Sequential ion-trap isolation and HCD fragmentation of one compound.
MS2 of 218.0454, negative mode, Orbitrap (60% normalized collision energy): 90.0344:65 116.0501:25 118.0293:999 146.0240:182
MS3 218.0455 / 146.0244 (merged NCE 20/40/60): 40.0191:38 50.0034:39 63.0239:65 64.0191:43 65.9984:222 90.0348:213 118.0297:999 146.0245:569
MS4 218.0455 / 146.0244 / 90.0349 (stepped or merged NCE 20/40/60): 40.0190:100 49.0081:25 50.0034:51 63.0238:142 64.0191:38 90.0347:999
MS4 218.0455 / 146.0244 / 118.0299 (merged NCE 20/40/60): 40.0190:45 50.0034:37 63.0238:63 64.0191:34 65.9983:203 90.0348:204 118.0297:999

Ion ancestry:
C11H8NO4-, minus C3H4O2 gives C8H4NO2-, minus C2O2 gives C6H4N-
C11H8NO4-, minus C3H4O2 gives C8H4NO2-, minus CO gives C7H4NO-
1. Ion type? [M-H]-
2. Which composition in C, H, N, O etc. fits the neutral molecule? C11H9NO4
3. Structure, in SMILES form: O=C(O)c1cc2cc3c(cc2[nH]1)OCCO3
